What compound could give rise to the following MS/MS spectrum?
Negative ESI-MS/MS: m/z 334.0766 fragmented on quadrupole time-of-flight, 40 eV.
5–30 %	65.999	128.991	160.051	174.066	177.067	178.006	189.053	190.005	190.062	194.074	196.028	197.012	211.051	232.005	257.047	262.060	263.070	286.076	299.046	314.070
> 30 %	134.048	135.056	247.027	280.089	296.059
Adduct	[M-H]-
Neutral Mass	335.0837
Formula	C16H15ClFN3O2
Smiles	n1c(C(=O)N(C)Cc2c(F)cccc2Cl)cc(=O)[nH]c1C1CC1
Name	N-[(2-chloro-6-fluorophenyl)methyl]-2-cyclopropyl-N-methyl-6-oxo-1,6-dihydropyrimidine-4-carboxamide
